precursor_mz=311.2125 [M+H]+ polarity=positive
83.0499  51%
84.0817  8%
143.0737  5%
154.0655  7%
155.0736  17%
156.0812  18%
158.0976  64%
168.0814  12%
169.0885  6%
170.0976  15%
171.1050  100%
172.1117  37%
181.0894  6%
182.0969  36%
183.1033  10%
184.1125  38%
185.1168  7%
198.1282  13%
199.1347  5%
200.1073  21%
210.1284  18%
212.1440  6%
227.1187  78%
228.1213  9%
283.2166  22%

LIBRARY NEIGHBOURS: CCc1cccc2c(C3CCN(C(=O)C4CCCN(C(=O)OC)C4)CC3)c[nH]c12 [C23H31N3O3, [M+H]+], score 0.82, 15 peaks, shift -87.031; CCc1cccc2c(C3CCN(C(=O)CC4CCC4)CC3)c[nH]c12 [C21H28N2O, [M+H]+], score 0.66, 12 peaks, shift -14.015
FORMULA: C20H26N2O
FRAGMENTS: 283.2166 C19H27N2+; 227.1187 C14H15N2O+; 210.1284 C15H16N+; 184.1125 C13H14N+; 182.0969 C13H12N+; 171.1050 C12H13N+; 158.0976 C11H12N+; 83.0499 C5H7O+
RDBE: 9
SMILES: CCc1cccc2c(C3CCN(C(=O)C4(C)CC4)CC3)c[nH]c12
INSTRUMENT: Bruker timsTOF Pro 2
COLLISION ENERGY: 40 eV
CCS: 184.3
